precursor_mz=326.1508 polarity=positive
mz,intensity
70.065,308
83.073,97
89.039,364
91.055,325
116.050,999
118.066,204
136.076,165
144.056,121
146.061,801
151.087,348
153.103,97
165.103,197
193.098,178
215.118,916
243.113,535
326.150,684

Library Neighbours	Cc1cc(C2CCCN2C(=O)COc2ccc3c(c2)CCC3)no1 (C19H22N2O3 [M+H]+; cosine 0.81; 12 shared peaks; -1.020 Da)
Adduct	[M+H]+
Neutral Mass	325.1426
Candidate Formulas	C11H25ClN5O2P (+0.3 ppm), C18H19N3O3 (+2.7 ppm), C14H23F3NO2P (+5.1 ppm); 38 CHNOPSFCl formulas within 10 ppm
Formula	C18H19N3O3
Diagnostic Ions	91.055 = benzyl/tropylium; 70.065 = pyrrolinium (proline/pyrrolidine immonium)
Groups	amide; nitrile; benzene ring; pyrrolidine
Smiles	Cc1cc(C2CCCN2C(=O)COc2ccc(CC#N)cc2)no1
Instrument	Bruker timsTOF Pro 2
Collision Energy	20/40/60 eV combined
Ccs	169.3
